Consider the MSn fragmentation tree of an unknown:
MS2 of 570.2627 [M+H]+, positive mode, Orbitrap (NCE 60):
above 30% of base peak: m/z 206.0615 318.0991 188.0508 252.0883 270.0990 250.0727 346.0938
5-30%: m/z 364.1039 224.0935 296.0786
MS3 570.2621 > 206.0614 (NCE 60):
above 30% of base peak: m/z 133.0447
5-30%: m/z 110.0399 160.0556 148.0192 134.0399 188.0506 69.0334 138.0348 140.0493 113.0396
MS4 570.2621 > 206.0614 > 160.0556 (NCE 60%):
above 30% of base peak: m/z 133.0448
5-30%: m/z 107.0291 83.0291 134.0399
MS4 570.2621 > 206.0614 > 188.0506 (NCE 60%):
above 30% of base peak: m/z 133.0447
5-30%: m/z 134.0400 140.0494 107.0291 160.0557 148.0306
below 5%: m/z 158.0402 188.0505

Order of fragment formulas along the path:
C31H33FN7O3+ -(C20H24N6O)-> C11H9FNO2+ -(CH2O2)-> C10H7FN+
C31H33FN7O3+ -(C20H24N6O)-> C11H9FNO2+ -(H2O)-> C11H7FNO+
{"formula": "C31H32FN7O3", "name": "CDK9-IN-8", "smiles": "c1(C(=O)N(C)C)cc2cnc(Nc3ccc(NC(=O)C4(C(=O)Nc5ccc(F)cc5)CC4)cc3)nc2n1C1CCCC1"}
